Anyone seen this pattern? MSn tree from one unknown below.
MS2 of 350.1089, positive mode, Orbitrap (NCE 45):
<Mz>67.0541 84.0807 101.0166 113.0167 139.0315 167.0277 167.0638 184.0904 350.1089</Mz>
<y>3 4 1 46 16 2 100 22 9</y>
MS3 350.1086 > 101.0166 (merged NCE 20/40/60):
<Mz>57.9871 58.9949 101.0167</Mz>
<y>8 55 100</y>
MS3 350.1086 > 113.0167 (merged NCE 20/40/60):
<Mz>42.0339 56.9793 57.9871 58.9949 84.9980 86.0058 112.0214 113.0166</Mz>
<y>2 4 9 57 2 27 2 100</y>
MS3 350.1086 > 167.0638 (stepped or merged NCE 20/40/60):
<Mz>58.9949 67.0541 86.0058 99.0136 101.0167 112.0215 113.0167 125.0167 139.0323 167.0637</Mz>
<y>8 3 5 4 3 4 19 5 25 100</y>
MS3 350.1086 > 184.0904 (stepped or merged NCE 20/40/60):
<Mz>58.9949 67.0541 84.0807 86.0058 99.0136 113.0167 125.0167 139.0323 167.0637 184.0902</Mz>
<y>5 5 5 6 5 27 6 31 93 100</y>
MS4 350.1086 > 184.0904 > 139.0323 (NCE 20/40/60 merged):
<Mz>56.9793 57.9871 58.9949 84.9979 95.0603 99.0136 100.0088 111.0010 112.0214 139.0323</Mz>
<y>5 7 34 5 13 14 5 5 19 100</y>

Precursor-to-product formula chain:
C17H21ClN3OS+ -(C14H16ClNO)-> C3H5N2S+
C17H21ClN3OS+ -(C13H16ClNO)-> C4H5N2S+
C17H21ClN3OS+ -(C9H10ClNO)-> C8H11N2S+
C17H21ClN3OS+ -(C9H7ClO)-> C8H14N3S+ -(C2H7N)-> C6H7N2S+
Adduct: [M+H]+
Formula: C17H20ClN3OS
Smiles: n1ccsc1N1CCCC1CNC(=O)CCc1cccc(Cl)c1
